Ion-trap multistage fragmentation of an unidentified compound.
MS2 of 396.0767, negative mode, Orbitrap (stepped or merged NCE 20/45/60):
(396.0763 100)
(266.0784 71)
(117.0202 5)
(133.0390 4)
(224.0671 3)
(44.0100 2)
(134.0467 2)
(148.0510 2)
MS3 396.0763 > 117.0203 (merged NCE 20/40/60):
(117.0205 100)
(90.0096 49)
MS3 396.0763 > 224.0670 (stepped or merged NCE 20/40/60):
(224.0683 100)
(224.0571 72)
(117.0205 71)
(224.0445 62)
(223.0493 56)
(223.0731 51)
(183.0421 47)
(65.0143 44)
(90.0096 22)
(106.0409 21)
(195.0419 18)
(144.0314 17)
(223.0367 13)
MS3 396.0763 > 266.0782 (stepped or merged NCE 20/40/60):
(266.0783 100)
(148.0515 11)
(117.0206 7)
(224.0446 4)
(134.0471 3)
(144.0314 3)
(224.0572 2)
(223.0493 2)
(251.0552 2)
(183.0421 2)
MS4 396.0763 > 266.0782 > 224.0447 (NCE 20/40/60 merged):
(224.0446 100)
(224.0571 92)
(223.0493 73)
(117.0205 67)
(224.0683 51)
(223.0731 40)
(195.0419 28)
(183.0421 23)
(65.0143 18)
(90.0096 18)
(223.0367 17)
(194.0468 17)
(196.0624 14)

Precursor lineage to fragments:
C18H12ClFN7O- -(C13H11ClFN3O)-> C5HN4-
C18H12ClFN7O- -(C6H4ClF)-> C12H8N7O- -(C2H4N)-> C10H4N6O-
Question: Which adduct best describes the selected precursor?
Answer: [M-H]-
Question: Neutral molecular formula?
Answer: C18H13ClFN7O
Question: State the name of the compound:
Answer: TM-N1324
Question: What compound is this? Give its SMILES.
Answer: Cc1nn(-c2ncnc3nc[nH]c23)c2c1C(c1ccc(F)cc1Cl)CC(=O)N2
